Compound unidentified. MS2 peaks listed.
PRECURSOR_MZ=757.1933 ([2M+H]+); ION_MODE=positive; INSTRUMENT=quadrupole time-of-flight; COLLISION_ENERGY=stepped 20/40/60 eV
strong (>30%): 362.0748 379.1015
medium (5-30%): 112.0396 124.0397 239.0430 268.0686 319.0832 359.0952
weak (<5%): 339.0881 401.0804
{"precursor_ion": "C34H27F6N8O6+", "formula": "C17H13F3N4O3", "groups": "amide, benzene ring, furan, pyrazole, trifluoromethyl", "smiles": "NC(=O)c1ccc(CNC(=O)c2cccc(-n3ccc(C(F)(F)F)n3)c2)o1", "name": "5-[({3-[3-(trifluoromethyl)-1H-pyrazol-1-yl]phenyl}formamido)methyl]furan-2-carboxamide"}
